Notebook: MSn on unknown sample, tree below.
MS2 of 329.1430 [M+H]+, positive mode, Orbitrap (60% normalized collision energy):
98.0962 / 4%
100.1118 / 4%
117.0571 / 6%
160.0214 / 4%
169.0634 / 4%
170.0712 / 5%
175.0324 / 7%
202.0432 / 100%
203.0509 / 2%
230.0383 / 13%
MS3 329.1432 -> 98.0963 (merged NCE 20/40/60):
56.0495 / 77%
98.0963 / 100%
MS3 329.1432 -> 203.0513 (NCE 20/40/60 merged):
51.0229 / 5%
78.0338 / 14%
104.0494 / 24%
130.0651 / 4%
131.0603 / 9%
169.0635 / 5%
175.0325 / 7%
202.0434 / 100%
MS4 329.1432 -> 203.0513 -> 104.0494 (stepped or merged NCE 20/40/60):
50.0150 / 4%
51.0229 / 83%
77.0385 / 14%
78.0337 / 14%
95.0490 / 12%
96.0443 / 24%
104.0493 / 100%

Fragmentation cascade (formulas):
C17H21N4OS+ -(C11H9N3OS)-> C6H12N+
C17H21N4OS+ -(C7H12NO)-> C10H9N3S+ -(C3H3N2S)-> C7H6N+
Write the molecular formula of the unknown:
C17H20N4OS
Predicted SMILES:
CC1CCN(C(=O)CSc2ccc(-c3cccnc3)nn2)CC1
